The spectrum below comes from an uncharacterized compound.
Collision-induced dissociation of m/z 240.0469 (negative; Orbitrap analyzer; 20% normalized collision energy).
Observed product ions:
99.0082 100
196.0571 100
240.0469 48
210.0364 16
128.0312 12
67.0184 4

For [M-H]- the neutral molecule weighs 240.0469 + 1.0073 = 241.0542.
Searched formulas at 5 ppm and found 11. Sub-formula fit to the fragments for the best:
C8H16ClNO3S +1.0 ppm, 45%
C7H16NO4PS +1.7 ppm, 45%
C9H11F4NS -2.7 ppm, 49%
C11H9F2NO3 -3.6 ppm, 100%
The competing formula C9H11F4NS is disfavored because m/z 196.0571, explained by C11H9F2NO3 as C10H8F2NO-, is not a subformula ion of it.
The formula C11H9F2NO3 best accounts for the observed fragments, at -3.6 ppm and RDBE 7.
Main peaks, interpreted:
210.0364 C10H6F2NO2-, loss of formaldehyde (CH2O)
196.0571 C10H8F2NO-, loss of carbon dioxide (CO2)
128.0312 C6H4F2N-, loss of C5H4O3
99.0082 C4H3O3-, loss of C7H5F2N
67.0184 C4H3O-, loss of C7H5F2NO2
Structural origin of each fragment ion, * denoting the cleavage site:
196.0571 *C1CC(=O)N(c2ccc(F)c(F)c2)C1
128.0312 *N(*)c1ccc(F)c(F)c1
99.0082 *C(=O)CC(*)C(=O)O
Best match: 1-(3,4-difluorophenyl)-5-oxopyrrolidine-3-carboxylic acid (C11H9F2NO3), SMILES O=C(O)C1CC(=O)N(c2ccc(F)c(F)c2)C1
